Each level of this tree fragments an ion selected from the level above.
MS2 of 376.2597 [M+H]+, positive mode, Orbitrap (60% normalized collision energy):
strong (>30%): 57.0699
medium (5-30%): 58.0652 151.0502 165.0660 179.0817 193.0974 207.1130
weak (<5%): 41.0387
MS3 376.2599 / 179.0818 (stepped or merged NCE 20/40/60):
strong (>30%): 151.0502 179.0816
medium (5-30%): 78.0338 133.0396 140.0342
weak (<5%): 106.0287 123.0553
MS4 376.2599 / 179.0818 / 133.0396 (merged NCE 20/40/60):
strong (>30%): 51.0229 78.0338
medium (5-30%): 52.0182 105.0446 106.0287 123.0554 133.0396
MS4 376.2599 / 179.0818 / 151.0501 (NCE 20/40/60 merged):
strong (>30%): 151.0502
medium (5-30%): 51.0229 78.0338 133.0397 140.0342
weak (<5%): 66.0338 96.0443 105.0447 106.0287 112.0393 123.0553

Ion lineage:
C21H34N3O3+, minus C12H23NO gives C9H11N2O2+, minus C2H6O gives C7H5N2O+
C21H34N3O3+, minus C12H23NO gives C9H11N2O2+, minus C2H4 gives C7H7N2O2+
- Write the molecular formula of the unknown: C21H33N3O3
- What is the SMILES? CCOC(=O)c1ccc(N2CCCN(C(=O)C(C)C(CC)CC)CC2)nc1
